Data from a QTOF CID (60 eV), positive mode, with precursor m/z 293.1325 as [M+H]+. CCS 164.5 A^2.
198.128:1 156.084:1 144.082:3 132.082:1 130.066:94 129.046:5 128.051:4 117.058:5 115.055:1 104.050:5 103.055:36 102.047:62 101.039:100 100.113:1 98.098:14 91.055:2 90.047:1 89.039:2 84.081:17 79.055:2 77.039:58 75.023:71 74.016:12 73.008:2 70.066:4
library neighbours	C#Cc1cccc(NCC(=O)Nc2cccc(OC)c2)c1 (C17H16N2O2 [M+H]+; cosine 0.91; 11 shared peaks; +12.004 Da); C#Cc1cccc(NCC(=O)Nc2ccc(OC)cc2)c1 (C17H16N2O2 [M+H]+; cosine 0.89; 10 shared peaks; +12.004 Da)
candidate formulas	C15H20N2O2S (+2.3 ppm), C10H21ClN6S (+5.2 ppm), C8H17FN8OS (+7.6 ppm), C7H19ClF2N6O2 (+9.0 ppm); 29 CHNOPSFCl formulas within 10 ppm
formula	C15H20N2O2S
fragments	130.066 C9H8N+, 101.039 C8H5+, 75.023 C6H3+
smiles	C#Cc1cccc(N(C)S(=O)(=O)N2CCCC(C)C2)c1
